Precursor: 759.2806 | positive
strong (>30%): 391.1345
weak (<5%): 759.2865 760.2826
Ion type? [2M+Na]+. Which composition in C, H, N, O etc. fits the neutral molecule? C20H18F2N4O. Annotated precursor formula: C40H36F4N8NaO2+. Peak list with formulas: 391.1345 C20H18F2N4NaO+. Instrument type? Bruker timsTOF Pro 2. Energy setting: 20/40/60 eV combined. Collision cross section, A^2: 282.0.
